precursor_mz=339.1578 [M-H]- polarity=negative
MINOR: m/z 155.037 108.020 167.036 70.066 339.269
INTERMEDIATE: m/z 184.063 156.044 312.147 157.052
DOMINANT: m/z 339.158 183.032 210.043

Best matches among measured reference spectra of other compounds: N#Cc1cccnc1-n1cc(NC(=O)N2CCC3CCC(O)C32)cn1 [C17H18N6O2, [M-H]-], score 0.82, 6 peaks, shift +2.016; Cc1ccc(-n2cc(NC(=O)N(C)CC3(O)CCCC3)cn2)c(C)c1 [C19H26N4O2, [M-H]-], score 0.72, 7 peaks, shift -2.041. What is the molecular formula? C17H20N6O2. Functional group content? alcohol, nitrile, urea, pyridine, pyrazole. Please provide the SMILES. N#Cc1cccnc1-n1cc(NC(=O)N(CCCO)C2CCC2)cn1. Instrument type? Bruker timsTOF Pro 2. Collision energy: 20/40/60 eV combined. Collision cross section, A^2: 189.1.
